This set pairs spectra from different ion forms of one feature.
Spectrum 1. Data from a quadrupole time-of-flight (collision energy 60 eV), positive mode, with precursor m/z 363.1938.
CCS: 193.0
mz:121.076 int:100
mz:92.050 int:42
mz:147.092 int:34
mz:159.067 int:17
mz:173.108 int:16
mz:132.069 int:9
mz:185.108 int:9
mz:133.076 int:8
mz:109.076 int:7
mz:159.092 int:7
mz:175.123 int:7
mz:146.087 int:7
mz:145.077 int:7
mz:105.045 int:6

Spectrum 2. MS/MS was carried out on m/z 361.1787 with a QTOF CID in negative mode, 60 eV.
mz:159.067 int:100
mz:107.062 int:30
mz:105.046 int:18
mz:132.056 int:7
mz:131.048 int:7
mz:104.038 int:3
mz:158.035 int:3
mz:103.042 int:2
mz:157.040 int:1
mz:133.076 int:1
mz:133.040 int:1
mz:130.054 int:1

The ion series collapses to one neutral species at 362.1865 from 363.1938 as [M+H]+; 362.1860 from 361.1787 as [M-H]-.
formula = C20H22N6O
fragments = from the [M+H]+ precursor, 173.108 C11H13N2+, 159.067 C8H7N4+, 147.092 C9H11N2+, 121.076 C7H9N2+, 92.050 C6H6N+
smiles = Cc1ccc(N2CCC(C(=O)Nc3ccc(-n4nccn4)cc3)CC2)nc1
